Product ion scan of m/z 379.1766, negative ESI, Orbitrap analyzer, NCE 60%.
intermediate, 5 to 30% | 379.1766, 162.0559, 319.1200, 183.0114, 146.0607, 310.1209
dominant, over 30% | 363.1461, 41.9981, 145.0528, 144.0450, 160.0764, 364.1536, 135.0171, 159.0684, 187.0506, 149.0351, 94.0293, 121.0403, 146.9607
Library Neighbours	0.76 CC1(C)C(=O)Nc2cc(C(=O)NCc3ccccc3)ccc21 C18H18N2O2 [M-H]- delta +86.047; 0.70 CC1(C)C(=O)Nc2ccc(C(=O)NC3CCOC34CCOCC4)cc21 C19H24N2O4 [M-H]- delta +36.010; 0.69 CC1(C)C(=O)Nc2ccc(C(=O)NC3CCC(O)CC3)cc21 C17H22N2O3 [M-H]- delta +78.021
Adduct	[M-H]-
Formula	C21H24N4O3
Fragments	364.1536 C20H20N4O3-, 363.1461 C20H19N4O3-, 319.1200 C18H15N4O2-, 187.0506 C10H7N2O2-, 160.0764 C10H10NO-, 146.0607 C9H8NO-, 144.0450 C9H6NO-, 41.9981 CNO-
Smiles	CC1(C)C(=O)Nc2cc(C(=O)NCc3cccc(N4CCOCC4)n3)ccc21
